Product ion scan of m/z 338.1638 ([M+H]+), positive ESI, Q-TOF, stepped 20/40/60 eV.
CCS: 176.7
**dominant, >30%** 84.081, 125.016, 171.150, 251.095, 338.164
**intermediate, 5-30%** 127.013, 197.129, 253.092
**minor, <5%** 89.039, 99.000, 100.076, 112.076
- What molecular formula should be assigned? C17H24ClN3O2
- Give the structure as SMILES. O=C(NCc1cccc(Cl)c1)N1CCCC1CN1CCOCC1
